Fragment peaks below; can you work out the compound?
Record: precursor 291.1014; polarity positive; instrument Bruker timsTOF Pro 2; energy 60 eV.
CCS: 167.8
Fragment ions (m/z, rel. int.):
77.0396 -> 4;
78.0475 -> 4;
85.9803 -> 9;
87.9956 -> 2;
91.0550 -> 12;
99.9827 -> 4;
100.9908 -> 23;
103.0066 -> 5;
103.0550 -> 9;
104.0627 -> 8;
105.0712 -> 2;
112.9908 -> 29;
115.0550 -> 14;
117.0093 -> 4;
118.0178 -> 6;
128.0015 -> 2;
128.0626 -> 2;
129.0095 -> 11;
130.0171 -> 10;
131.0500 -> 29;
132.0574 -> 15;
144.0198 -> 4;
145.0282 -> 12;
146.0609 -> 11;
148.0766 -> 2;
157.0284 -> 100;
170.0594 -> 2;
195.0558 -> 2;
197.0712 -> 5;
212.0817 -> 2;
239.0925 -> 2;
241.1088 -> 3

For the [M+H]+ case the neutral comes to 291.1014 - 1.0073 = 290.0941 Da.
formula_candidates=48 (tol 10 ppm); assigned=C14H15ClN4O; error=+2.4 ppm; rdbe=9
MS2 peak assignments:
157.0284 C5H6ClN4+, loss of C9H10O
146.0609 C9H8NO+, loss of C5H8ClN3
145.0282 C4H6ClN4+, loss of C10H10O
131.0500 C9H7O+, loss of C5H9ClN4
115.0550 C9H7+, loss of C5H9ClN4O
112.9908 C4H2ClN2+, loss of C10H14N2O
91.0550 C7H7+, loss of C7H9ClN4O; benzyl/tropylium
Matched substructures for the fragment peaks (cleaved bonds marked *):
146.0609 *Oc1cccc2c1CCN(*)C2
145.0282 *N(*)c1ncnc(N)c1Cl
112.9908 *c1ncnc(*)c1Cl
In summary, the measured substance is COc1cccc2c1CCN(c1ncnc(N)c1Cl)C2, of composition C14H15ClN4O.
